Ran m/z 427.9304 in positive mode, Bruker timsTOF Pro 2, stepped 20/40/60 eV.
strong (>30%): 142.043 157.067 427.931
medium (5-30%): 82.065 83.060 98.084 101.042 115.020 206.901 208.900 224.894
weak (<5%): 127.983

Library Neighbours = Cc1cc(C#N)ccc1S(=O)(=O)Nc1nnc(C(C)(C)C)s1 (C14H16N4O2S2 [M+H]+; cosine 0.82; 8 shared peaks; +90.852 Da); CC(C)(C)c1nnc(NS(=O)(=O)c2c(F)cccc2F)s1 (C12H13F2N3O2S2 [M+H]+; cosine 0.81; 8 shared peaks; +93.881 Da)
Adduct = [M+H]+
Formula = C12H12BrClFN3O2S2
Precursor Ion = C12H13BrClFN3O2S2+
Fragments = 206.901 C6H2BrClF+, 142.043 C5H8N3S+
Smiles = CC(C)(C)c1nnc(NS(=O)(=O)c2c(Cl)cc(F)cc2Br)s1
